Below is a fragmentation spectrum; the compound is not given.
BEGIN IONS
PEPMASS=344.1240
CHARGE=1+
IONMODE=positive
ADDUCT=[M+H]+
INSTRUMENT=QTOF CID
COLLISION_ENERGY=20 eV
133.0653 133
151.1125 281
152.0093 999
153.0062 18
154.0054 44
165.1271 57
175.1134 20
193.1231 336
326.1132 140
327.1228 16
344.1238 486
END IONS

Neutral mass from [M+H]+: 344.1240 - 1.0073 = 343.1167 Da.
Entry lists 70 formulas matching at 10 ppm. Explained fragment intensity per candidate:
C17H17N3O5 -0.3 ppm, 100%
C15H19F2N3O2S +0.3 ppm, 100%
C12H18ClN7O3 +2.2 ppm, 100%
C10H17N9O3S -2.3 ppm, 100%
Fragment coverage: C15H19F2N3O2S equals C17H17N3O5. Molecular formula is C15H19F2N3O2S (+0.3 ppm, RDBE 7).
Candidate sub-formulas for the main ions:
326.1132 C15H18F2N3OS+, loss of water (H2O)
193.1231 C12H17O2+, loss of C3H3F2N3S
165.1271 C11H17O+, loss of C4H3F2N3OS
152.0093 C3H4F2N3S+, loss of C12H16O2
Annotation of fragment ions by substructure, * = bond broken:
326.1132 *C12CC3CC(C1)CC(CC(=O)Nc1nnc(C(F)F)s1)(C3)C2
193.1231 *C(=O)CC12CC3CC(CC(O)(C3)C1)C2
165.1271 *CC12CC3CC(CC(O)(C3)C1)C2
152.0093 *Nc1nnc(C(F)F)s1
Identified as N-[5-(difluoromethyl)-1,3,4-thiadiazol-2-yl]-2-(3-hydroxyadamantan-1-yl)acetamide (C15H19F2N3O2S); SMILES: O=C(CC12CC3CC(CC(O)(C3)C1)C2)Nc1nnc(C(F)F)s1
